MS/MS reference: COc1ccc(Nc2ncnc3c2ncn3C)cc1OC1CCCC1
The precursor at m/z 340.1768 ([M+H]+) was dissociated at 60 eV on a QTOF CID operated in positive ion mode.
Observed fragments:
256.0835 100 C12H10N5O2+
240.0888 12 C12H10N5O+
238.0728 7 C12H8N5O+
228.0887 9 C11H10N5O+
214.0728 9
212.0937 8 C11H10N5+
210.0779 8 C11H8N5+
200.0936 32
186.0781 6
185.0823 2
174.0901 2 C11H12NO+
174.0776 2
149.0703 3
134.0584 7 C8H8NO+
133.0514 9 C6H5N4+
124.0397 7
107.0483 3 C7H7O+
96.0444 5
95.0492 3 C6H7O+
80.0506 3
